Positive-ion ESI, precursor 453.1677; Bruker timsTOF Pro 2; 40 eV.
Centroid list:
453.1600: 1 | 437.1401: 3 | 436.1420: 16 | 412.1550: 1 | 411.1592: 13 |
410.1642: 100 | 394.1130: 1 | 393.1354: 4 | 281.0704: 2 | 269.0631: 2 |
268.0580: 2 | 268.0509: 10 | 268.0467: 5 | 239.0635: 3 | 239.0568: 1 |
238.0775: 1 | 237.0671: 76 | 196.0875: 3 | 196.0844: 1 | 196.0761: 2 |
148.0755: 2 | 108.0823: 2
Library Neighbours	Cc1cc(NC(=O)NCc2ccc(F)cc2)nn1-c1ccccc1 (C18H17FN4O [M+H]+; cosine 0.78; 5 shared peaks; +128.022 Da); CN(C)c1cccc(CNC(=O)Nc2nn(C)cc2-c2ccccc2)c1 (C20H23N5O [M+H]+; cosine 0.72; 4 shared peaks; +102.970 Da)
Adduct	[M+Na]+
Formula	C20H26N6O3S
Fragments	436.1420 C20H23N5NaO3S+, 411.1592 C20H23N6O2S+, 410.1642 C19H25N5NaO2S+, 393.1354 C19H22N4NaO2S+, 237.0671 C9H14N2NaO2S+
Name	N-{4-[(carbamoylamino)carbonyl]cyclohexyl}-2-{[4-(2-ethylphenyl)-4H-1,2,4-triazol-3-yl]sulfanyl}acetamide
Smiles	CCc1ccccc1-n1cnnc1SCC(=O)NC1CCC(C(=O)NC(N)=O)CC1
